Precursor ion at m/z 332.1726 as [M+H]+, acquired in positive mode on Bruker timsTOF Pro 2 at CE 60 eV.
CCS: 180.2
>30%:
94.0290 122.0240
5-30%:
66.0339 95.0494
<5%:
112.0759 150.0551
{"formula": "C16H21N5O3", "name": "4-(6-ethoxypyridine-3-carbonyl)-2-(4-ethyl-4H-1,2,4-triazol-3-yl)morpholine", "smiles": "CCOc1ccc(C(=O)N2CCOC(c3nncn3CC)C2)cn1"}
